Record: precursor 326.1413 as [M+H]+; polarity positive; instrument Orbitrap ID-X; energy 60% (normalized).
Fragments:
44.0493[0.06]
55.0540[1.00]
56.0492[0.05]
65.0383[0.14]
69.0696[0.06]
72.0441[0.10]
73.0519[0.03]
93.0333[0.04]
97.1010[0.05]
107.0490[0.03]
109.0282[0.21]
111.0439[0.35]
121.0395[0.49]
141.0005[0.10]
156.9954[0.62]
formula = C16H23NO4S
smiles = CC1CCC(N(C)C(=O)CS(=O)(=O)c2ccc(O)cc2)CC1
